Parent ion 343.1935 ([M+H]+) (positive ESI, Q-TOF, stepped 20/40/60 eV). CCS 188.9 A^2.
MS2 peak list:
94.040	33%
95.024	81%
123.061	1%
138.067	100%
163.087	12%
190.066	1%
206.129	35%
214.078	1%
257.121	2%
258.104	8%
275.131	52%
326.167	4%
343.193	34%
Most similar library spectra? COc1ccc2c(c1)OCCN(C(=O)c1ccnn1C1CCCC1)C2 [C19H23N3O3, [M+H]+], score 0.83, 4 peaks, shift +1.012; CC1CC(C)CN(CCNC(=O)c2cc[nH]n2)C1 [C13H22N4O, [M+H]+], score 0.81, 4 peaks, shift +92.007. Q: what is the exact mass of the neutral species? 342.1856. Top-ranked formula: C19H23FN4O. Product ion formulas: 275.131 C14H16FN4O+, 138.067 C6H8N3O+, 95.024 C4H3N2O+. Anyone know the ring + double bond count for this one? 10. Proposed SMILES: O=C(c1ccnn1C1CCCC1)N1CCNCC1c1cccc(F)c1.
